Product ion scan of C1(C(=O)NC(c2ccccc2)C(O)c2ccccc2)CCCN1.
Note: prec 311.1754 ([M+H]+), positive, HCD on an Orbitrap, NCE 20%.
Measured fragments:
0-5%: [115.0864 197.0958]
5-30%: [293.1648]
30-100%: [70.0650 196.1119 224.1070]
